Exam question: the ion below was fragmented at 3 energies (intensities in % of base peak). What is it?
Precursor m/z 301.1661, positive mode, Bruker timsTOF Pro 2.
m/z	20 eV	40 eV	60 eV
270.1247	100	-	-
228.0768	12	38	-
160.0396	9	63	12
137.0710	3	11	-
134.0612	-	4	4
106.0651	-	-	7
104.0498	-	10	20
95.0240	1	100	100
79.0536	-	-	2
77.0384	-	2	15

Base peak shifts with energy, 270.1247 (C15H16N3O2+) first, then 95.0240 (C4H3N2O+) at the top of the ramp.
Question: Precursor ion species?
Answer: [M+H]+
Question: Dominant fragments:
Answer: 270.1247 C15H16N3O2+, 228.0768 C12H10N3O2+, 160.0396 C9H6NO2+, 137.0710 C7H9N2O+, 104.0498 C7H6N+, 95.0240 C4H3N2O+, 77.0384 C6H5+
Question: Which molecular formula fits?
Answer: C16H20N4O2
Question: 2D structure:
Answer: CCCn1nccc1C(=O)Nc1ccc(C)cc1C(=O)NC
